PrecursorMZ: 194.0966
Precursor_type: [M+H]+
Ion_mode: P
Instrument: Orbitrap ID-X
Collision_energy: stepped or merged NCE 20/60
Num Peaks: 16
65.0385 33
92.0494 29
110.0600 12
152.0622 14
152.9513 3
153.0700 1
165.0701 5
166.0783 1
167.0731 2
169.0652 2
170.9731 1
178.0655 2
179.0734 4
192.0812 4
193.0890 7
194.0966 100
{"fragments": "193.0890 C14H11N+, 179.0734 C13H9N+, 92.0494 C6H6N+", "formula": "C14H11N", "class": "Pyridines and derivatives / Methylpyridines", "groups": "benzene ring, pyridine, alkyne", "smiles": "Cc1cccc(C#Cc2ccccc2)n1", "name": "MPEP"}
